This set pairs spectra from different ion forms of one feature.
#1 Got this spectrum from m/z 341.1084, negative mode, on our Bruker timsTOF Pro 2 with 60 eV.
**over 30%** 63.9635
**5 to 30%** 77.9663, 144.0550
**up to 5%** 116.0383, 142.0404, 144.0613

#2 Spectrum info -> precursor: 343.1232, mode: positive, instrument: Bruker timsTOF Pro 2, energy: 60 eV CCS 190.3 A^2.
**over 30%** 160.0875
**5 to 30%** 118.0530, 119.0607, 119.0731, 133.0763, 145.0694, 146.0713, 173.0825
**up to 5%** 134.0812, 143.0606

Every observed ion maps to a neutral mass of 342.1157 from 341.1084 as [M-H]-, 342.1159 from 343.1232 as [M+H]+.
Molecular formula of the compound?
C17H18N4O2S
Annotate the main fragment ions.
from the [M+H]+ precursor, 173.0825 C9H9N4+; 160.0875 C9H10N3+; 146.0713 C8H8N3+; 143.0606 C9H7N2+; 119.0731 C8H9N+
SMILES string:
CC(NS(=O)(=O)Cc1ccccc1)c1ccc(-n2cncn2)cc1
